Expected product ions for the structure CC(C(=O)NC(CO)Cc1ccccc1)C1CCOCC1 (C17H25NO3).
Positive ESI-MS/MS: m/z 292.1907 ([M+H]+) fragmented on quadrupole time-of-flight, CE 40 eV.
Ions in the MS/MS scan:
- big peaks (above 30% of base peak): 83.0494 [C5H7O+], 91.0543 [C7H7+], 97.0650 [C6H9O+], 117.0700 [C9H9+]
- mid-size peaks (5-30%): 67.0544 [C5H7+], 69.0693 [C5H9+], 95.0858 [C7H11+], 152.1068 [C9H14NO+]
- small peaks (below 5%): 71.0497 [C4H7O+], 79.0536 [C6H7+], 83.0852 [C6H11+], 105.0701 [C8H9+], 113.0955 [C7H13O+], 115.0547 [C9H7+], 134.0965 [C9H12N+]
